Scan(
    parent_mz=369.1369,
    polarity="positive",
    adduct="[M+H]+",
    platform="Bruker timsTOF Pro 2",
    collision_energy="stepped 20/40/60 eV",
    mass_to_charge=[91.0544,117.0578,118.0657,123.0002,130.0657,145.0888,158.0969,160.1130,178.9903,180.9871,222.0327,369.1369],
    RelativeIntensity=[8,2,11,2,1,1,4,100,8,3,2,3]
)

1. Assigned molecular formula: C21H21ClN2O2
2. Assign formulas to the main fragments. 178.9903 C9H4ClO2+; 160.1130 C11H14N+; 158.0969 C11H12N+; 118.0657 C8H8N+; 91.0544 C7H7+
3. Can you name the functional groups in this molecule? amide, aniline nitrogen, benzene ring, pyrrolidine, furan, aryl chloride
4. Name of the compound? 5-chloro-N-methyl-N-{[2-(pyrrolidin-1-yl)phenyl]methyl}-1-benzofuran-2-carboxamide
5. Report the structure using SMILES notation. N(C)(Cc1ccccc1N1CCCC1)C(=O)c1cc2cc(Cl)ccc2o1
